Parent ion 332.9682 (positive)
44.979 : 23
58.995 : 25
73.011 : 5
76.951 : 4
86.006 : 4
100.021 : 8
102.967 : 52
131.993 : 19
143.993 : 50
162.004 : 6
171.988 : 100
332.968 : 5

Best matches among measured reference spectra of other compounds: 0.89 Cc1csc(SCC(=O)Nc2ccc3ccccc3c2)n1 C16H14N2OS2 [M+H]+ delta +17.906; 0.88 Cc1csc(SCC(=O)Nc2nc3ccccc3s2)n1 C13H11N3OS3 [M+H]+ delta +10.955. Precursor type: [M+H]+. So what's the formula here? C12H10Cl2N2OS2. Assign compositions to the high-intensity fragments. 171.988 C6H6NOS2+; 143.993 C5H6NS2+; 58.995 C2H3S+. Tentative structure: Cc1csc(SCC(=O)Nc2c(Cl)cccc2Cl)n1. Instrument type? Orbitrap ID-X, MSn scans merged into one pseudo-MS2. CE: NCE 20/30/40/60 merged.
